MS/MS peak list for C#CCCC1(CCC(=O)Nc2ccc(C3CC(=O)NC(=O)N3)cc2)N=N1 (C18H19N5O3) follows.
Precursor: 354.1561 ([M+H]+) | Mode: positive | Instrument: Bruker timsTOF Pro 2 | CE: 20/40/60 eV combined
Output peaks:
Mz 77.0390 Int 522 C6H5+
Mz 91.0549 Int 589 C7H7+
Mz 95.0859 Int 430 C7H11+
Mz 118.0655 Int 609 C8H8N+
Mz 119.0616 Int 369 C7H7N2+
Mz 146.0606 Int 999 C9H8NO+
Mz 266.1177 Int 837 C17H16NO2+
Mz 326.1500 Int 895 C18H20N3O3+
